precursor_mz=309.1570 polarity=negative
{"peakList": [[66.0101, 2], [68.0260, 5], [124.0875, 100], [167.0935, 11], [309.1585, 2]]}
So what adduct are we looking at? [M-H]-
Possible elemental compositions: C14H22N4O4 (+0.6 ppm), C15H23FN4S (+4.9 ppm), C14H23ClN6 (-9.7 ppm); 24 CHNOPSFCl formulas within 10 ppm
Which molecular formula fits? C14H22N4O4
Which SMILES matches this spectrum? CC(C)(C)n1cnc(C(=O)NC2(CC(=O)O)CCCOC2)n1
Identified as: 2-[3-(1-tert-butyl-1H-1,2,4-triazole-3-amido)oxan-3-yl]acetic acid
Instrument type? Bruker timsTOF Pro 2
Collision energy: 40 eV
Collision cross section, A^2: 182.9
